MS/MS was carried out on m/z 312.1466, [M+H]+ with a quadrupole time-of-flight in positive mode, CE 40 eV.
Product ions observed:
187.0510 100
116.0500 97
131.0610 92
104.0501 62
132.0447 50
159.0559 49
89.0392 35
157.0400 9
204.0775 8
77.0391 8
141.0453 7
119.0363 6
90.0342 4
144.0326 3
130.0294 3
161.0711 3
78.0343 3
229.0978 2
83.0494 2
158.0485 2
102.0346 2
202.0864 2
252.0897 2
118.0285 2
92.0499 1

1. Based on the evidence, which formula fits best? C16H17N5O2
2. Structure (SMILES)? CC(C)c1noc2nc(C3CC3)cc(C(=O)Nc3cc[nH]n3)c12
3. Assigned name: 6-cyclopropyl-3-(propan-2-yl)-N-(1H-pyrazol-3-yl)-[1,2]oxazolo[5,4-b]pyridine-4-carboxamide
